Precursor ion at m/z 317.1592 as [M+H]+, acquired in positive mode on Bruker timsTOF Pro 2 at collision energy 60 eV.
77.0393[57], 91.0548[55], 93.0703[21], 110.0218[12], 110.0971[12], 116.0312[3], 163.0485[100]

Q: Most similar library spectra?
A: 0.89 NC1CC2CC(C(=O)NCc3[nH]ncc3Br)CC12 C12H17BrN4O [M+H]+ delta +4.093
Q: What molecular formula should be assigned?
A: C14H19F3N4O
Q: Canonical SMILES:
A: Cn1nc(CNC(=O)C2CC3CC(N)C3C2)cc1C(F)(F)F
